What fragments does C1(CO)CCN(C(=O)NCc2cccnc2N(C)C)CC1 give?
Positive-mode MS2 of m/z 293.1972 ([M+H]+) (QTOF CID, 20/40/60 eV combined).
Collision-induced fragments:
s (above 30% of base peak): [92.050,123.093,135.093,178.098]
m (5-30%): [116.108,142.087,293.198]
w (below 5%): [65.039]
CCS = 171.7
